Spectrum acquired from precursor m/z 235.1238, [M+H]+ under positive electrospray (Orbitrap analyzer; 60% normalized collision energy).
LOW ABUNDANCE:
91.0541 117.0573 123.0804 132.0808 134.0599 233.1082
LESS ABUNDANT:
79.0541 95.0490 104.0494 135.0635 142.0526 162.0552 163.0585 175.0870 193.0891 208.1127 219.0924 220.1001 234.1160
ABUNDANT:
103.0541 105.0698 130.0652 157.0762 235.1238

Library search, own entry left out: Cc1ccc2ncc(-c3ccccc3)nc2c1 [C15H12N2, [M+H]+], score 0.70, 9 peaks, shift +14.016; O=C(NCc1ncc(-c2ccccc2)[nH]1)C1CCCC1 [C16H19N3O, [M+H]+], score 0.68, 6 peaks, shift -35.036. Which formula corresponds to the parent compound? C16H14N2. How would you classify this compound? Benzodiazines. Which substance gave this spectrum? 6,7-Dimethyl-2-phenylquinoxaline. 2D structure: Cc1cc2ncc(-c3ccccc3)nc2cc1C.
